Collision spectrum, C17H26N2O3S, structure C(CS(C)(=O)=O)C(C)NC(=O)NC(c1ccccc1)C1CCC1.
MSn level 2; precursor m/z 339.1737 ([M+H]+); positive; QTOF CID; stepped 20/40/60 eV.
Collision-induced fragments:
peak_mz    INTENSITY
81.0012    38
91.0549    100
135.0478   21
145.1016   38
152.0746   87
195.0803   3
339.1745   3
CCS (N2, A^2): 180.6
